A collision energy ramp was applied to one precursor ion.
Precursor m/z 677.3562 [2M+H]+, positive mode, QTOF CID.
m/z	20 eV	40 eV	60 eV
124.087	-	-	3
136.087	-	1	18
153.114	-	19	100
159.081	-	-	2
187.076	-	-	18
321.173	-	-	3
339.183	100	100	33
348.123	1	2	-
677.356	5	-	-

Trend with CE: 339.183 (C19H23N4O2+) dominant early, 153.114 (C7H13N4+) dominant late.
1. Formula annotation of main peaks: 339.183 C19H23N4O2+, 187.076 C12H11O2+, 153.114 C7H13N4+, 136.087 C7H10N3+
2. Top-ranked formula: C19H22N4O2
3. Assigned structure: Cc1nnc(CNC(=O)C2CC23CCOc2ccccc23)n1C1CC1
